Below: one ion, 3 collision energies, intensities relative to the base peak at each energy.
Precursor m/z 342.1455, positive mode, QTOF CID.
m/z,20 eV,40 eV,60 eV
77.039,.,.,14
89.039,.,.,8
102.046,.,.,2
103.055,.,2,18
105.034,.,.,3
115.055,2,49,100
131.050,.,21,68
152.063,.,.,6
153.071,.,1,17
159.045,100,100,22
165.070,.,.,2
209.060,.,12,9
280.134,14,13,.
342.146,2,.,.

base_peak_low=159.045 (C10H7O2+); base_peak_high=115.055 (C9H7+)
adduct	[M+H]+
fragments	209.060 C14H9O2+; 159.045 C10H7O2+; 131.050 C9H7O+; 115.055 C9H7+; 103.055 C8H7+; 77.039 C6H5+
formula	C18H19N3O4
smiles	N1(C(=O)C2=Cc3ccccc3OC2)CC(OC)CC1c1nc(C)no1
name	5-[(2R,4R)-1-(2H-chromene-3-carbonyl)-4-methoxypyrrolidin-2-yl]-3-methyl-1,2,4-oxadiazole
